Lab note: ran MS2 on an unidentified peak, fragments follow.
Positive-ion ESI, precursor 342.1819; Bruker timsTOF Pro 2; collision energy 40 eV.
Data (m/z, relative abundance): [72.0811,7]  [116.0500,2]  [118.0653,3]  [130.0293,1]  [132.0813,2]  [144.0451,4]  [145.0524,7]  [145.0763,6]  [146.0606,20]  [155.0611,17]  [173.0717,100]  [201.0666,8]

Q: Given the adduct [M+H]+, what is the neutral mass? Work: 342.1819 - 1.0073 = 341.1746 Da.
Candidates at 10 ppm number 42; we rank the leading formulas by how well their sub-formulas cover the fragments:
C19H23N3O3 +2.0 ppm, 96%
C12H20FN9O2 +6.5 ppm, 86%
C14H21F2N7O -8.6 ppm, 86%
C12H23N9OS 0.0 ppm, 82%
C13H24N7O2P +5.0 ppm, 82%
Consensus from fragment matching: C19H23N3O3 (+2.0 ppm error, RDBE 10).
Fragment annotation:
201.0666 C11H9N2O2+, loss of C8H15NO
173.0717 C10H9N2O+, loss of C9H15NO2
155.0611 C10H7N2+, loss of C9H17NO3
145.0763 C9H9N2+, loss of C10H15NO3
144.0451 C9H6NO+, loss of C10H18N2O2
72.0811 C4H10N+, loss of C15H14N2O3
Annotated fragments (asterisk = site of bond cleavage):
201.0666 *C(=O)Cc1nn(C)c(=O)c2ccccc12
173.0717 *Cc1nn(C)c(=O)c2ccccc12
72.0811 *CN(*)C1CC1
ID: Cn1nc(CC(=O)N(CC2CCOC2)C2CC2)c2ccccc2c1=O  FORMULA: C19H23N3O3
